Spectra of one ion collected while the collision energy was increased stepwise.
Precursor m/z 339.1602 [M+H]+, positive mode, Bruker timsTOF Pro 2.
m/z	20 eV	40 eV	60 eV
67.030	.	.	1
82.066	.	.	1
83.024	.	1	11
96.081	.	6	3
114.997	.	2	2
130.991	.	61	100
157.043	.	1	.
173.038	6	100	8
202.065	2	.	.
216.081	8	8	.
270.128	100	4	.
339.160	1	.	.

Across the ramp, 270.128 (C12H20N3O2S+) is the base peak at the low end and 130.991 (C3H3N2O2S+) at the high end.
1. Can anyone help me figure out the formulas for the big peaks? 270.128 C12H20N3O2S+; 130.991 C3H3N2O2S+
2. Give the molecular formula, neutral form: C14H22N6O2S
3. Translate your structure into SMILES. CC(C)n1cc(S(=O)(=O)N2CCCC(n3ccnn3)CC2)cn1
4. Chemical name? 1-{[1-(propan-2-yl)-1H-pyrazol-4-yl]sulfonyl}-4-(1H-1,2,3-triazol-1-yl)azepane
